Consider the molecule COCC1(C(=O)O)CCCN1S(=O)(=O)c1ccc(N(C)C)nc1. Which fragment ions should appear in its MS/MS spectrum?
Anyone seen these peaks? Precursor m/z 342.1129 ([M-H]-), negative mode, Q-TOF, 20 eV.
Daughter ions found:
n	mass/charge	Rel. Int. [%]
1	121.0764	4
2	184.0311	2
3	185.0391	100
4	202.1342	4
5	266.0973	47
6	342.1123	12
Collision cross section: 179.1
